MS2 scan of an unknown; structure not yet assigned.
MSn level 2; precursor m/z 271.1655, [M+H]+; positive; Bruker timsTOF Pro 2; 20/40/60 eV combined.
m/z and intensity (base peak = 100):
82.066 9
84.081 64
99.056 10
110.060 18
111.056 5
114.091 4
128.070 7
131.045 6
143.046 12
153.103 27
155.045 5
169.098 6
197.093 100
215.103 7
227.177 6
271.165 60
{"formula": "C13H22N2O4", "smiles": "C1CN(C(=O)C2COC(=O)N2)CCC1OCC(C)C"}
